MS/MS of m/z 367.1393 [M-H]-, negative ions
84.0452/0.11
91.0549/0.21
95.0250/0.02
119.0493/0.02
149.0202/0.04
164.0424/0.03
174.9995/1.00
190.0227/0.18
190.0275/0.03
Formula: C17H19F3N4O2
Fragments: 91.0549 C7H7-; 84.0452 C4H6NO-
Groups: urea; benzene ring; morpholine; pyrazole; trifluoromethyl
Smiles: Cn1cc(NC(=O)N2CCOC(Cc3ccccc3)C2)c(C(F)(F)F)n1
Name: 2-benzyl-N-[1-methyl-3-(trifluoromethyl)-1H-pyrazol-4-yl]morpholine-4-carboxamide
Instrument: Bruker timsTOF Pro 2
Collision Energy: 40 eV
Ccs: 188.2
